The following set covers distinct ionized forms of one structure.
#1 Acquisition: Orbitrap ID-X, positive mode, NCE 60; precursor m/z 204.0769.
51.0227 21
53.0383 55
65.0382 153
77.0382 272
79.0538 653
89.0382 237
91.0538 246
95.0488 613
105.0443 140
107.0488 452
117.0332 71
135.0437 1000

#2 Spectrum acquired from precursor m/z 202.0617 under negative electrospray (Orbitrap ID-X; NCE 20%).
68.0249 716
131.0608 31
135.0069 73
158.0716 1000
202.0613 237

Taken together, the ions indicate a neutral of 203.0696 from 204.0769 as [M+H]+, 203.0690 from 202.0617 as [M-H]-.
Composition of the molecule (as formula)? C10H9N3O2
Exercise: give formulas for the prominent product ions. from the [M+H]+ precursor, 135.0437 C8H7O2+, 107.0488 C7H7O+, 95.0488 C6H7O+, 79.0538 C6H7+, 77.0382 C6H5+
Give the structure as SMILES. O=C(O)c1cccc(Cn2cncn2)c1
